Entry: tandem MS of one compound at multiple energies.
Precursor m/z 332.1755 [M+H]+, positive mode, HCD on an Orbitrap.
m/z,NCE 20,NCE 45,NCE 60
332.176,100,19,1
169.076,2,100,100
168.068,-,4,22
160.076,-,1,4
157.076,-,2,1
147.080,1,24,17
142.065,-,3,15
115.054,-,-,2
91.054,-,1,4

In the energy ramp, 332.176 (C21H22N3O+) starts as the base peak and 169.076 (C11H9N2+) ends as it.
Question: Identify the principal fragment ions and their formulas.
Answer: 169.076 C11H9N2+; 168.068 C11H8N2+; 147.080 C10H11O+; 142.065 C10H8N+
Question: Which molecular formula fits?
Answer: C21H21N3O
Question: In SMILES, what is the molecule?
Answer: c1ccnc(-c2ccncc2)c1CNC(=O)c1ccc(CCC)cc1
